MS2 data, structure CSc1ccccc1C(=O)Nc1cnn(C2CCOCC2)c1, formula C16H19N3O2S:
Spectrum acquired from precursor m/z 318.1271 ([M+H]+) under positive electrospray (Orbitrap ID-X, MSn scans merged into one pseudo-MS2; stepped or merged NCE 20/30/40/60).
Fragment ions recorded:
318.127 21 C16H20N3O2S+
246.070 7 C12H12N3OS+
151.021 100 C8H7OS+
123.026 17 C7H7S+
108.003 11 C6H4S+
95.049 8
67.054 8 C5H7+
44.979 82 CHS+
